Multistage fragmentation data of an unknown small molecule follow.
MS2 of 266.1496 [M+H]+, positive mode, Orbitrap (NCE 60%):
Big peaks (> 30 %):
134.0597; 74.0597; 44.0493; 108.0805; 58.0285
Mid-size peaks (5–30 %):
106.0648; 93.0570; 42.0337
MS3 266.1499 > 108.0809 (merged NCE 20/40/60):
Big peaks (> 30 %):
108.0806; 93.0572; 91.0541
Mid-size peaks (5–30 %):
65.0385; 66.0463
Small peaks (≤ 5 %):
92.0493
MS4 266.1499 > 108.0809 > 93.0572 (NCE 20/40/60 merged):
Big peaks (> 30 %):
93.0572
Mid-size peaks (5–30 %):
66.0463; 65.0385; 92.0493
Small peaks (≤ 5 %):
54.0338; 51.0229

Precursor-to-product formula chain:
C13H20N3O3+ -(C6H10N2O3)-> C7H10N+ -(CH3)-> C6H7N+
Question: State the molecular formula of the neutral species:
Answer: C13H19N3O3
Question: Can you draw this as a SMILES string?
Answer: CNC(=O)c1ccc(NC(=O)C(N)COC)c(C)c1
